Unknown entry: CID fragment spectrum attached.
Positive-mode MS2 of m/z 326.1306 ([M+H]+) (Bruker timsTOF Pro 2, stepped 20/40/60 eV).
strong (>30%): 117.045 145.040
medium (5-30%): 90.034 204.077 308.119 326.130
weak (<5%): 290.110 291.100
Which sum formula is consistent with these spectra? C18H16FN3O2
Resolved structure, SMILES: c1cc(C(=O)N2CC(O)CC2c2cccc(F)c2)c2nc[nH]c2c1
